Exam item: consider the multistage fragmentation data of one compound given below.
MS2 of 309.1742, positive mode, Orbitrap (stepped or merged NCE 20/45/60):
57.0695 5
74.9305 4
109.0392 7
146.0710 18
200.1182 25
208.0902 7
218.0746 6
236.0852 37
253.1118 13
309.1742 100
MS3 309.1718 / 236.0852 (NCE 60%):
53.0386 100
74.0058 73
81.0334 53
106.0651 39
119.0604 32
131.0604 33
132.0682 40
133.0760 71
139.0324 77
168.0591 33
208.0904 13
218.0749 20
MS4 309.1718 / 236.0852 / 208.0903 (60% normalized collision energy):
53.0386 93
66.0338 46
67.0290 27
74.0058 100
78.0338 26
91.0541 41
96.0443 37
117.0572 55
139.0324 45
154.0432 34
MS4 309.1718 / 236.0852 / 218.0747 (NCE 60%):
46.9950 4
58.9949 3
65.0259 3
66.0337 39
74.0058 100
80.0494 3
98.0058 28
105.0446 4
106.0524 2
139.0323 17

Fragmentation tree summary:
C15H25N4OS+, minus C4H11N gives C11H14N3OS+, minus CO gives C10H14N3S+
C15H25N4OS+, minus C4H11N gives C11H14N3OS+, minus H2O gives C11H12N3S+
Q: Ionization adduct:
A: [M+H]+
Q: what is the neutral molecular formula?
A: C15H24N4OS
Q: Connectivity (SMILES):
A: CSc1nc(C)cc(N2CCC(C(=O)NC(C)(C)C)C2)n1
